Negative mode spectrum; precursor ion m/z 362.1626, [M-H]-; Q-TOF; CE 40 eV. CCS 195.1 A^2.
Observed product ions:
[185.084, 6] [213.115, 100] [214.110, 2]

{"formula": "C20H21N5O2", "smiles": "c1cc(NC(=O)N2CCCC2c2nc(-c3ccccc3)n[nH]2)ccc1OC"}
